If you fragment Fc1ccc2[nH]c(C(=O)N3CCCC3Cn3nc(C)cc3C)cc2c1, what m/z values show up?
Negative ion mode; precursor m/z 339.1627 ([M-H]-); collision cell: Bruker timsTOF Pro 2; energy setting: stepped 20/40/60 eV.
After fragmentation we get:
95.062[0.55] "C5H7N2-"; 114.035[0.03] "C8H4N-"; 133.033[0.04] "C8H4FN-"; 134.041[0.31] "C8H5FN-"; 177.047[0.08] "C9H6FN2O-"; 243.095[0.19] "C14H12FN2O-"; 339.163[1.00] "C19H20FN4O-"
